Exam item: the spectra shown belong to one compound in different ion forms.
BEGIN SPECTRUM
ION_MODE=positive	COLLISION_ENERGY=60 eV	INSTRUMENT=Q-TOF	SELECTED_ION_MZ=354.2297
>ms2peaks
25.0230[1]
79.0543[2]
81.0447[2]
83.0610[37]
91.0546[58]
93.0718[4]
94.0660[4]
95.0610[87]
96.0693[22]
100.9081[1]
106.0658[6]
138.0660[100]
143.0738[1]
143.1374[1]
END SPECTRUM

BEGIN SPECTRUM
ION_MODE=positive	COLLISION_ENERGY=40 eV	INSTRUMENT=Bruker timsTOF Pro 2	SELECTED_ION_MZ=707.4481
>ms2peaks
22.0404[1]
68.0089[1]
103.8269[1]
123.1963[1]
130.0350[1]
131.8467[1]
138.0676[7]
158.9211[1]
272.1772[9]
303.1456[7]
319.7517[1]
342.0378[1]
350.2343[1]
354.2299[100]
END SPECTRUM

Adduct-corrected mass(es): 353.2224 from 354.2297 as [M+H]+; 353.2204 from 707.4481 as [2M+H]+.
Q: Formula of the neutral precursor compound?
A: C20H27N5O
Q: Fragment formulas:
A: from the [M+H]+ precursor, 138.0660 C6H8N3O+; 96.0693 C5H8N2+; 95.0610 C5H7N2+; 91.0546 C7H7+; 83.0610 C4H7N2+
Q: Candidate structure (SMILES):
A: Cn1cncc1CNC(=O)N1CCC2(CCN(Cc3ccccc3)C2)C1
